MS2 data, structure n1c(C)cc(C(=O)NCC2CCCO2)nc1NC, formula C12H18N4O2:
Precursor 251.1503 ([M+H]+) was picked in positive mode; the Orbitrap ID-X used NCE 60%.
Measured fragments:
big peaks [above 30% of base peak] at m/z 81.0444, 95.0600 [C5H7N2+], 122.0709 [C6H8N3+].
mid-size peaks [5-30%] at m/z 43.0177 [C2H3O+], 55.0540 [C4H7+], 57.0696 [C4H9+], 67.0539 [C5H7+], 68.0492 [C4H6N+].
small peaks [below 5%] at m/z 41.0385 [C3H5+], 42.0337 [C2H4N+], 54.0336 [C3H4N+], 57.0445, 85.0644 [C5H9O+], 123.0238.
